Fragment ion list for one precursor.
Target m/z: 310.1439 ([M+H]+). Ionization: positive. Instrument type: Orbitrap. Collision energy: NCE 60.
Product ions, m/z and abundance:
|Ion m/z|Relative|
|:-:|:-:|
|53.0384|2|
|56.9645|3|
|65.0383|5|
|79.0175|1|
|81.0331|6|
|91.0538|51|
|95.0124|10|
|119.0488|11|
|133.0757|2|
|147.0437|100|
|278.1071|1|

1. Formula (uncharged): C19H19NO3
2. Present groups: amide, benzene ring, furan
3. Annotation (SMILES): CCC(C(=O)NCc1ccc(-c2ccoc2)o1)c1ccccc1
